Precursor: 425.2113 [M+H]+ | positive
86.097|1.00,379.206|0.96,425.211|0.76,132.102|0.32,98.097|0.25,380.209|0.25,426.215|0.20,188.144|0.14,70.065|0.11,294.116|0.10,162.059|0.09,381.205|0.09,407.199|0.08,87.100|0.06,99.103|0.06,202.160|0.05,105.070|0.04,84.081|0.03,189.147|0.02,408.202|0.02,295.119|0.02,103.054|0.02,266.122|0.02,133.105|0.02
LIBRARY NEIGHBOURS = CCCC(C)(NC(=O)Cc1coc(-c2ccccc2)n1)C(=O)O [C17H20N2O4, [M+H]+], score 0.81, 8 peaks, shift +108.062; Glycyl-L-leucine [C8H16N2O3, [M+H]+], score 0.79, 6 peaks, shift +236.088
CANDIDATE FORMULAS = C18H33FN2O6S (-0.7 ppm), C18H34Cl2F4N2 (+1.2 ppm), C21H32N2O5S (+2.0 ppm); 126 CHNOPSFCl formulas within 10 ppm
FORMULA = C21H32N2O5S
FRAGMENTS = 379.206 C20H31N2O3S+; 294.116 C15H20NO3S+; 188.144 C13H18N+; 162.059 C6H12NO2S+; 132.102 C6H14NO2+; 98.097 C6H12N+; 86.097 C5H12N+; 70.065 C4H8N+
DIAGNOSTIC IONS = 86.097 = leucine/isoleucine immonium
RDBE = 7
GROUPS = carboxylic acid; amide; sulfonamide; benzene ring
SMILES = CC(C)CC(NC(=O)CCc1ccc(S(=O)(=O)N2CCCCCC2)cc1)C(=O)O
INSTRUMENT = Bruker timsTOF Pro 2
COLLISION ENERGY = 20/40/60 eV combined
CCS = 194.5
